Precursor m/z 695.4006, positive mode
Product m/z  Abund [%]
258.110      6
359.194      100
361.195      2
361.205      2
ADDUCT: [2M+Na]+
FORMULA: C18H28N2O4
RDBE: 6
SMILES: COc1ccc(C(C)(C)CNC(=O)N2CCCC(O)C2)cc1OC
NAME: N-[2-(3,4-dimethoxyphenyl)-2-methylpropyl]-3-hydroxypiperidine-1-carboxamide
INSTRUMENT: Bruker timsTOF Pro 2
COLLISION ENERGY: 60 eV
CCS: 249.7
